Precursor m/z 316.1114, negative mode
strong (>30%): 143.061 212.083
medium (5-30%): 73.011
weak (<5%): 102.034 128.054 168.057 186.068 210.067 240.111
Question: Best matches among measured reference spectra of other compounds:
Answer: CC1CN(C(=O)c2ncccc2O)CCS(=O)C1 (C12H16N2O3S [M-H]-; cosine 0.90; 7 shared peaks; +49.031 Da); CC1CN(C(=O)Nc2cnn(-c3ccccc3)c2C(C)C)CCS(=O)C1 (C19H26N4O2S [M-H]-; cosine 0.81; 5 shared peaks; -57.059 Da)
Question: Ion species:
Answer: [M-H]-
Question: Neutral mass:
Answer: 317.1198
Question: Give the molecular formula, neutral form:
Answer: C16H19N3O2S
Question: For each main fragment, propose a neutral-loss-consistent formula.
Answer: 212.083 C12H10N3O-; 143.061 C9H7N2-; 73.011 C3H5S-
Question: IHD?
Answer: 9
Question: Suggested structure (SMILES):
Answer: CC1CN(C(=O)c2cc(-c3ccccc3)[nH]n2)CCS(=O)C1
Question: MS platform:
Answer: Bruker timsTOF Pro 2
Question: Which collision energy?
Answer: 40 eV
Question: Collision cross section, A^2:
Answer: 189.3
